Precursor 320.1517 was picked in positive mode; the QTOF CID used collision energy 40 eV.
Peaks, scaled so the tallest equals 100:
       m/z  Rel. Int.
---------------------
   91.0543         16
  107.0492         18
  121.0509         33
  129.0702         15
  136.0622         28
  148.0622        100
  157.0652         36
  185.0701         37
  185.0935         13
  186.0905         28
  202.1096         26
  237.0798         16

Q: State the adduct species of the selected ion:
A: [M+H]+
Q: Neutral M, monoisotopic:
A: 319.1433
Q: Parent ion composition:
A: C18H18N5O+
Q: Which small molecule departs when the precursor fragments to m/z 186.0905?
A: C6H6N4
Q: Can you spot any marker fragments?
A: 91.0543 = benzyl/tropylium
Q: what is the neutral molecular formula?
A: C18H17N5O
Q: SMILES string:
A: c1cnc(N2CCCC3(C=Cc4ccccc4O3)C2)c2nncn12
